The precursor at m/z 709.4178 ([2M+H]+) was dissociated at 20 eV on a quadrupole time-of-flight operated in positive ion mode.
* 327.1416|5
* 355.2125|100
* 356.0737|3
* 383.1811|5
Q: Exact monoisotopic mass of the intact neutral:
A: 354.2056
Q: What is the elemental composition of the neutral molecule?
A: C20H26N4O2
Q: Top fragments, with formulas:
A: 355.2125 C20H27N4O2+
Q: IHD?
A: 10
